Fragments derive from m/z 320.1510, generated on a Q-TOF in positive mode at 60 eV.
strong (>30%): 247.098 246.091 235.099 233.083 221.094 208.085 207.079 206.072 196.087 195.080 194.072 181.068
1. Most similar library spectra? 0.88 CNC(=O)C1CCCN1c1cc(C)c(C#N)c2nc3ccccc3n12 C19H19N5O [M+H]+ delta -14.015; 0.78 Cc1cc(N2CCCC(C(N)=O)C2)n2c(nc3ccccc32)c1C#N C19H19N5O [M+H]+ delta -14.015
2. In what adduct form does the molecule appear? [M+H]+
3. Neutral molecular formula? C18H17N5O
4. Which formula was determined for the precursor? C18H18N5O+
5. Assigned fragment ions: 247.098 C15H11N4+, 235.099 C14H11N4+, 233.083 C14H9N4+, 206.072 C13H8N3+, 194.072 C12H8N3+
6. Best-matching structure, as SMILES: Cc1cc(N2CCCC2C(N)=O)n2c(nc3ccccc32)c1C#N
